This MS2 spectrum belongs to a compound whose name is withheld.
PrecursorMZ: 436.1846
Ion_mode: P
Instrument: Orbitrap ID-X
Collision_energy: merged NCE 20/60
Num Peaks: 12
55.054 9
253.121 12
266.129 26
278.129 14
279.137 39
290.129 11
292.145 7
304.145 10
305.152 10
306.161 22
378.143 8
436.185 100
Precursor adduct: [M+H]+. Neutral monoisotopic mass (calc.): 435.1770. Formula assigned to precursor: C22H25F3N3O3+. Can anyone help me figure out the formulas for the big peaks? 306.161 C19H20N3O+; 278.129 C17H16N3O+; 266.129 C16H16N3O+. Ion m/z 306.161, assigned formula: C19H20N3O+. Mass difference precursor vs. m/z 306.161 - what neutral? C3H5F3O2. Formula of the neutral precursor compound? C22H24F3N3O3. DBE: 11. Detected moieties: benzene ring; pyridine; imidazole; trifluoromethyl. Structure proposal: c1c(-c2cc(C)c(=O)n(C)c2)ccc2nc(C3CCOCC3)n(CCOC(F)(F)F)c12.
